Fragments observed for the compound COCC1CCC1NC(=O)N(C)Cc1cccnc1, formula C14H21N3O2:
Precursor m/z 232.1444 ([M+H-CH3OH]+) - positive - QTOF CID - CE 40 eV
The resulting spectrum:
(92.0508,100) = C6H6N+
(94.0675,8)
(118.0678,5)
(119.0607,5) = C7H7N2+
